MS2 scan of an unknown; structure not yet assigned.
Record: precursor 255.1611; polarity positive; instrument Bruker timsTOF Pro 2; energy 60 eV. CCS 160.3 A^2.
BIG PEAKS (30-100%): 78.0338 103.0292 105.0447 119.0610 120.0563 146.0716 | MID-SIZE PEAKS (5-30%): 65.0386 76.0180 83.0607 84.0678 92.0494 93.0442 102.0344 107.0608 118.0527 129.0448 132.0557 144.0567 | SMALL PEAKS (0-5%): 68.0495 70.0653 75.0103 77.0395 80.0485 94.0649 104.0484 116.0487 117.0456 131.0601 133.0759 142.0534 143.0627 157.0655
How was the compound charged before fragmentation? [M+H]+
What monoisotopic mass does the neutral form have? 254.1531
Which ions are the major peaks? 146.0716 C8H8N3+; 120.0563 C6H6N3+; 119.0610 C7H7N2+; 105.0447 C6H5N2+; 103.0292 C6H3N2+; 92.0494 C6H6N+; 78.0338 C5H4N+; 76.0180 C5H2N+
Formula: C15H18N4
Inferred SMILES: C#CC(C)(C)N1CCN(c2ncccc2C#N)CC1
